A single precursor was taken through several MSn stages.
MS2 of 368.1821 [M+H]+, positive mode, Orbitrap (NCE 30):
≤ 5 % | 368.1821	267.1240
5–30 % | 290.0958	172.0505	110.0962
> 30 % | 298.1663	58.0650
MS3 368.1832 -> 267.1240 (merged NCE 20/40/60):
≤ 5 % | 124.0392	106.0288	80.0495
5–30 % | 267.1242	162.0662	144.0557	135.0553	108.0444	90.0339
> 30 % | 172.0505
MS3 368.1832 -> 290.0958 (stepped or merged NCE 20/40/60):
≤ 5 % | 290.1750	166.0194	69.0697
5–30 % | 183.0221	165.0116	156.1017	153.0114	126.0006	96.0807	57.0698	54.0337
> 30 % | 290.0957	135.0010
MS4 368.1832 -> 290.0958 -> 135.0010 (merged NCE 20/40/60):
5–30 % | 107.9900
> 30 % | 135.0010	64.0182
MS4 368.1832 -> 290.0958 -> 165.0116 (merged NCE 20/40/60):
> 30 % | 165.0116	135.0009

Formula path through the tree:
C18H22N7O2+ -(C3H7N3O)-> C15H15N4O+
Which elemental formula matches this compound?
C18H21N7O2
Suggested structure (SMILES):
O=C(NCC1CCCN(Cc2ncon2)C1)c1cccc(-n2cncn2)c1
